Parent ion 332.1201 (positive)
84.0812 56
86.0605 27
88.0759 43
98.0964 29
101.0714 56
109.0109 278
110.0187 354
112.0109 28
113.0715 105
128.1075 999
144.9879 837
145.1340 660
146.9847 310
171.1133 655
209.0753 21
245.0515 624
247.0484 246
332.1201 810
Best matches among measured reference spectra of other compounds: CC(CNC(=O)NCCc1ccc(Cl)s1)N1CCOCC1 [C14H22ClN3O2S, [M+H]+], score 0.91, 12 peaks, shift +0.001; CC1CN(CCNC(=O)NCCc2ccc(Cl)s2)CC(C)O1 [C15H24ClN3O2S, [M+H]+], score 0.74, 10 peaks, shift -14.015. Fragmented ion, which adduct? [M+H]+. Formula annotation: C14H22ClN3O2S. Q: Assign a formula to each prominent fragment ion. 245.0515 C10H14ClN2OS+; 171.1133 C8H15N2O2+; 145.1340 C7H17N2O+; 144.9879 C6H6ClS+; 128.1075 C7H14NO+. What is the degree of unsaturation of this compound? 5. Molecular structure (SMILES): C(=O)(NCCc1ccc(Cl)s1)NC(C)CN1CCOCC1. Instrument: Bruker timsTOF Pro 2. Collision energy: 20/40/60 eV combined. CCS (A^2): 169.0.
